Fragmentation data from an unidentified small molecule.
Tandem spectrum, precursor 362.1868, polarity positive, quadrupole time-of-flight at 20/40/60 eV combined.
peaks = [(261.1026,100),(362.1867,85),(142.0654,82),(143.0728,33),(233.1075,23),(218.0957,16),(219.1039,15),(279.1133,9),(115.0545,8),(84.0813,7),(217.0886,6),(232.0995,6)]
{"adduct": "[M+H]+", "formula": "C22H23N3O2", "groups": "amide, alcohol, aniline nitrogen, benzene ring, pyridine, piperidine", "smiles": "O=C(c1cccc(NCc2cnc3ccccc3c2)c1)N1CCCC(O)C1"}
